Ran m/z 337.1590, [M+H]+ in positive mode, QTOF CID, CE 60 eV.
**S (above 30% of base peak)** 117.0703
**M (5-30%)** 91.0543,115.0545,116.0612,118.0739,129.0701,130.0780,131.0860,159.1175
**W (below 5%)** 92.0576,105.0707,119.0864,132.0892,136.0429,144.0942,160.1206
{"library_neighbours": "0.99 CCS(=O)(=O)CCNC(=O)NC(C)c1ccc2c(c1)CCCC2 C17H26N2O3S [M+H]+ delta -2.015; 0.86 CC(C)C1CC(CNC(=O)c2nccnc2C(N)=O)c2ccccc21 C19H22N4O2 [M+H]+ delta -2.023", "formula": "C17H24N2O3S", "smiles": "CC(NC(=O)N1CCS(=O)(=O)CC1)c1ccc2c(c1)CCCC2"}
